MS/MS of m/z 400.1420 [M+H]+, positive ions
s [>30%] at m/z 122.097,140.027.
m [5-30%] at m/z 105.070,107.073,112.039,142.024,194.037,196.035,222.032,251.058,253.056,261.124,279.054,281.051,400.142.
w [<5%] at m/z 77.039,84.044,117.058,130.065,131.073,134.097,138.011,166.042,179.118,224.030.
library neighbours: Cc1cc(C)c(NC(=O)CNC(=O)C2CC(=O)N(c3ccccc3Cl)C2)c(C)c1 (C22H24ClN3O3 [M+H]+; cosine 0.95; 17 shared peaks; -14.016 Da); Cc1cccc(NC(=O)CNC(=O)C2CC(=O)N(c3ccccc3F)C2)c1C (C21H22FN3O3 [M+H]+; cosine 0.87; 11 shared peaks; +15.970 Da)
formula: C21H22ClN3O3
precursor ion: C21H23ClN3O3+
fragments: 279.054 C13H12ClN2O3+, 251.058 C12H12ClN2O2+, 194.037 C10H9ClNO+, 140.027 C7H7ClN+, 122.097 C8H12N+
smiles: Cc1cccc(C)c1NC(=O)CNC(=O)C1CC(=O)N(c2ccc(Cl)cc2)C1
name: 2-{[1-(4-chlorophenyl)-5-oxopyrrolidin-3-yl]formamido}-N-(2,6-dimethylphenyl)acetamide
instrument: Bruker timsTOF Pro 2
collision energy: stepped 20/40/60 eV
ccs: 191.7
